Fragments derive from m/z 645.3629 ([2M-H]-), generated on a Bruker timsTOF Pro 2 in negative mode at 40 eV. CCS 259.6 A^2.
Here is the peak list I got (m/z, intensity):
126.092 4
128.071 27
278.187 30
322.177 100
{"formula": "C16H25N3O4", "smiles": "CC(C)(C)c1noc(CCCC(=O)N2CCCC2CC(=O)O)n1", "name": "2-{1-[4-(3-tert-butyl-1,2,4-oxadiazol-5-yl)butanoyl]pyrrolidin-2-yl}acetic acid"}
